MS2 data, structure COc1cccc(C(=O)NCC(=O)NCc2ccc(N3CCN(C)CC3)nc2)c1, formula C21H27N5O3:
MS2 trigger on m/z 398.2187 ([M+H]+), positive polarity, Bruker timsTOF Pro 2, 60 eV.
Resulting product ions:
MAJOR, above 30% of base peak: 98.0837,106.0652,133.0765,134.0836,147.0919,161.1077. MODERATE, 5-30%: 97.0759,121.0766,132.0691,135.0445,146.0839,148.0898,150.1028,176.0828,190.1343.
Ion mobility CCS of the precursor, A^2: 191.9
